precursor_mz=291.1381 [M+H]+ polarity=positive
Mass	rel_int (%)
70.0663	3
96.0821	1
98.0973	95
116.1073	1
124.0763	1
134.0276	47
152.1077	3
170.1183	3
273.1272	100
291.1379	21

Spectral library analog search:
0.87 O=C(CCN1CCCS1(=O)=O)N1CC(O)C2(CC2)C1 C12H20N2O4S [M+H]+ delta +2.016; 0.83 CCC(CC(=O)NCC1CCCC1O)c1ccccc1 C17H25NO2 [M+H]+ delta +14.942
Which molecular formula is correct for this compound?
C12H22N2O4S
RDBE:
3
Assigned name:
2-[3-(3-hydroxy-3-methylpiperidin-1-yl)-3-oxopropyl]-1lambda6,2-thiazolidine-1,1-dione
Annotated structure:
CC1(O)CCCN(C(=O)CCN2CCCS2(=O)=O)C1
Instrument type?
Bruker timsTOF Pro 2
Collision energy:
20/40/60 eV combined
